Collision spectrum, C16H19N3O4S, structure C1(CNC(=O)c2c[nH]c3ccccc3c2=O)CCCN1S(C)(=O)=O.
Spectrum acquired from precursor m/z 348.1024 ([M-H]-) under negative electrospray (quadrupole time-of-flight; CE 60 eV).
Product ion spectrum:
strong (>30%): 143.0376 144.0452
medium (5-30%): 93.9972 115.0422 157.0535 169.0406 171.0327 187.0515 199.0512 213.0663 239.0830 270.1251
weak (<5%): 177.0698
